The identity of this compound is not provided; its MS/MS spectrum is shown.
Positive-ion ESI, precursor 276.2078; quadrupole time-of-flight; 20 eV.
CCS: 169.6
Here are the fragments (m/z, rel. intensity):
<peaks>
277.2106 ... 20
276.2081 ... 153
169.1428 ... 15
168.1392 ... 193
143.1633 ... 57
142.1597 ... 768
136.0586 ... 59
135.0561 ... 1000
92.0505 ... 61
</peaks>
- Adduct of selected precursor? [M+H]+
- Candidate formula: C16H25N3O
- Compound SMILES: CC(C)(C)CC1CCCN1C(=O)NCc1ccccn1
- Assigned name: 2-(2,2-dimethylpropyl)-N-[(pyridin-2-yl)methyl]pyrrolidine-1-carboxamide
